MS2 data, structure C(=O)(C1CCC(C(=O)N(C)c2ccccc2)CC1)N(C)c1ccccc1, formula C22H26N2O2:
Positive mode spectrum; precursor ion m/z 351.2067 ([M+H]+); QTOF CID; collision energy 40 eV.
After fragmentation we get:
strong (>30%): 134.0605 [C8H8NO+]
medium (5-30%): 108.0810 [C7H10N+] 216.1389 [C14H18NO+] 198.1285 [C14H16N+] 106.0653 [C7H8N+] 81.0701 [C6H9+] 93.0573 [C6H7N+] 109.0650 [C7H9O+]
weak (<5%): 183.1048 [C13H13N+] 91.0542 [C7H7+] 79.0544 [C6H7+] 188.1438 [C13H18N+]
Collision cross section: 191.4
